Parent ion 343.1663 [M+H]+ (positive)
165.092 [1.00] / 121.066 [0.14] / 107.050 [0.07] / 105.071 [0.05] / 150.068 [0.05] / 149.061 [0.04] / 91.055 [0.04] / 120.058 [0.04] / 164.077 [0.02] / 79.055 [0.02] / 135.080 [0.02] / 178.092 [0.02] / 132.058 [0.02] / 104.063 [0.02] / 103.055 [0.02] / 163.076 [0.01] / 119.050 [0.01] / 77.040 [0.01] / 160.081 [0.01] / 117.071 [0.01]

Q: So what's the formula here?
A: C19H22N2O4
Q: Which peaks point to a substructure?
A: 121.066 = methoxybenzyl; 107.050 = hydroxybenzyl; 91.055 = benzyl/tropylium
Q: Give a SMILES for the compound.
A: COc1cc2c(cc1OC)CCN(C(C(=O)O)c1cccnc1)CC2
Q: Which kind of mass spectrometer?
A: Bruker timsTOF Pro 2
Q: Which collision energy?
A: 60 eV
Q: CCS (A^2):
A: 182.2
